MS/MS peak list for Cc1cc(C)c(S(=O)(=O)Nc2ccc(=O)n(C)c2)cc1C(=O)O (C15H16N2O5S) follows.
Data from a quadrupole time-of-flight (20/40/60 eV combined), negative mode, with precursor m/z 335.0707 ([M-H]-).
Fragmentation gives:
strong (>30%): 108.0335 123.0567 169.0331 187.0185 335.0717
medium (5-30%): 168.0248 227.1190 291.0795
weak (<5%): 63.9630 148.0536
CCS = 174.7
